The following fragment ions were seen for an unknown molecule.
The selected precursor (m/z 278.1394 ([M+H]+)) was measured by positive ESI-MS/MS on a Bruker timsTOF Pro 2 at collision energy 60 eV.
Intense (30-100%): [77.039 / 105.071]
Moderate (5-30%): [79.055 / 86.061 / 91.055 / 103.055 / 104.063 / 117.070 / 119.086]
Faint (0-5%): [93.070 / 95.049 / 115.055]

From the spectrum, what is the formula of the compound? C15H19NO4
Annotated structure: Cc1ccccc1CCC(=O)N1CCOC(C(=O)O)C1
